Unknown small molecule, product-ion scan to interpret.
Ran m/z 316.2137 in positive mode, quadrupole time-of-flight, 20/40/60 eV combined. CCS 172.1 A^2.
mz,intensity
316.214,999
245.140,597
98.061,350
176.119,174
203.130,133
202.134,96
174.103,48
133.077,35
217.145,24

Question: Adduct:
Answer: [M+H]+
Question: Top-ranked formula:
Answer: C17H25N5O
Question: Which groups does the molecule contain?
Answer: aniline nitrogen; urea; piperazine; pyrrolidine; pyrimidine
Question: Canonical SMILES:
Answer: O=C(N1CCCC1)N1CCN(c2ncc3c(n2)CCCC3)CC1
